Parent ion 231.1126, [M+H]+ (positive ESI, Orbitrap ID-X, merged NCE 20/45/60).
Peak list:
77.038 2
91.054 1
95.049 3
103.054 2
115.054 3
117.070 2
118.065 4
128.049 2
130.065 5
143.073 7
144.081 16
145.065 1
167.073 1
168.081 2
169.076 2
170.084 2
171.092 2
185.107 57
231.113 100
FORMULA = C13H14N2O2
SMILES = Cc1nn(-c2ccccc2)c(C)c1CC(=O)O
